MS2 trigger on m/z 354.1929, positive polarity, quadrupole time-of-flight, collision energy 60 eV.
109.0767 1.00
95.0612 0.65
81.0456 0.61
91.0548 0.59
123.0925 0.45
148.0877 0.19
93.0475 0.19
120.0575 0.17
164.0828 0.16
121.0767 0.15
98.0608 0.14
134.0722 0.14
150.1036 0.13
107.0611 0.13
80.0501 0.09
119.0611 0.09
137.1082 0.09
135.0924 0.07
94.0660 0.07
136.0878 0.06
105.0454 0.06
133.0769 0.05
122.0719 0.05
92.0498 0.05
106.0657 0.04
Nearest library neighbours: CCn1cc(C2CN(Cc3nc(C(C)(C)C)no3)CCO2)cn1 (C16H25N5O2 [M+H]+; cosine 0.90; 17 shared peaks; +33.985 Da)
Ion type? [M+H]+
What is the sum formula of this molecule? C19H23N5O2
Which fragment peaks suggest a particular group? 91.0548 = benzyl/tropylium
functional_groups: tertiary amine; benzene ring; morpholine; pyrazole
Assigned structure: CCn1cc(C2CN(Cc3nc(Cc4ccccc4)no3)CCO2)cn1
Compound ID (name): 4-[(3-benzyl-1,2,4-oxadiazol-5-yl)methyl]-2-(1-ethyl-1H-pyrazol-4-yl)morpholine
